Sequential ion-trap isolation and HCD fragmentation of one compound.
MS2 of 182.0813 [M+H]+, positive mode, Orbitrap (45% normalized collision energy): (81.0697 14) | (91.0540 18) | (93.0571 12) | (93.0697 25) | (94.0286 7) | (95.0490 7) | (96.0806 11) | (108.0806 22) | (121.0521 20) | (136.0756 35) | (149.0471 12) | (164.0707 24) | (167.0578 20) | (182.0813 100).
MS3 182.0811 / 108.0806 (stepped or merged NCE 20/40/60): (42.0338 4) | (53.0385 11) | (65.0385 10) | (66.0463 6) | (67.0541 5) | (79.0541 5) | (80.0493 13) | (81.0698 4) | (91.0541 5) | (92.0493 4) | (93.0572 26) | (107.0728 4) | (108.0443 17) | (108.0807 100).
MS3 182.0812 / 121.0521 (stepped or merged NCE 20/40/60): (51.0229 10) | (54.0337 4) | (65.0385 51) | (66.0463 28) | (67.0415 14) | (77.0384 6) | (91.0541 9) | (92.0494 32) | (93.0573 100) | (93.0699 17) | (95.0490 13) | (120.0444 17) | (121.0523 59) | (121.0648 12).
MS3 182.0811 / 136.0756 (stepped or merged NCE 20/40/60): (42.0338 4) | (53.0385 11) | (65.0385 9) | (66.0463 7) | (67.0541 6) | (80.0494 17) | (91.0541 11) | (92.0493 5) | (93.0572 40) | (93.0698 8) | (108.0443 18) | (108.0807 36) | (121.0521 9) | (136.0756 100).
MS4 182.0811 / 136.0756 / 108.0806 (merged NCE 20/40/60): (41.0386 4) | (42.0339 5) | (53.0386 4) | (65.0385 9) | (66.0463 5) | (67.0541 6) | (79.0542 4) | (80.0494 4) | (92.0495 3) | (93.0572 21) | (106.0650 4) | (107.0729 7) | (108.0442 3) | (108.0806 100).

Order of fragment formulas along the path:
C9H12NO3+, minus C2H2O3 gives C7H10N+
C9H12NO3+, minus C2H5O2 gives C7H7NO+
C9H12NO3+, minus CH2O2 gives C8H10NO+, minus CO gives C7H10N+
Formula	C9H11NO3
Smiles	CC(C)c1ccc(C(=O)O)c(=O)[nH]1
